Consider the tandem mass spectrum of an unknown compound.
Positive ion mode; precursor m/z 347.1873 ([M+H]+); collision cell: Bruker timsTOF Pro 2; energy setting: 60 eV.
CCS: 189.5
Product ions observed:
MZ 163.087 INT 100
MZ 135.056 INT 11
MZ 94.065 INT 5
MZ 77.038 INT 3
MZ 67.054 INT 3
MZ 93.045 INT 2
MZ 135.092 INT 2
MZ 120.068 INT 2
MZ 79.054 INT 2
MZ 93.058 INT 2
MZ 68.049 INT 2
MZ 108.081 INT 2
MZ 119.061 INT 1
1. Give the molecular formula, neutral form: C21H22N4O
2. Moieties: amide, benzene ring, pyridine, pyrazole
3. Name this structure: 1-methyl-N-{2-[(pyridin-3-yl)methyl]phenyl}-4,5,6,7-tetrahydro-1H-indazole-3-carboxamide
4. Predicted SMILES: Cn1nc(C(=O)Nc2ccccc2Cc2cccnc2)c2c1CCCC2
